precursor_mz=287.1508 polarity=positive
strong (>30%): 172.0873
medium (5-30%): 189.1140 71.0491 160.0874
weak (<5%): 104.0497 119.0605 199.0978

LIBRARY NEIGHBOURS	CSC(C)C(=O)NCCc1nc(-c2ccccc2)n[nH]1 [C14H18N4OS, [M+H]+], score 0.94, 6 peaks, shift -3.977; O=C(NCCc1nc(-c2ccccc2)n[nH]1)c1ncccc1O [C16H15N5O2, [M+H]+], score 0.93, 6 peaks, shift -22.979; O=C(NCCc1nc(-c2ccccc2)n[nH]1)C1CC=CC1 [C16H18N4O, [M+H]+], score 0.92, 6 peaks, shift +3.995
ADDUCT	[M+H]+
CANDIDATE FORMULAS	C10H21F3N4S (-1.3 ppm), C15H18N4O2 (+1.9 ppm), C12H19FN4O3 (-2.1 ppm), C10H18F4N4O (+6.5 ppm), C12H22N4O2S (-9.9 ppm); 23 CHNOPSFCl formulas within 10 ppm
FORMULA	C15H18N4O2
SMILES	O=C(NCCc1nc(-c2ccccc2)n[nH]1)C1CCCO1
INSTRUMENT	Bruker timsTOF Pro 2
COLLISION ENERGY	40 eV
CCS	168.5
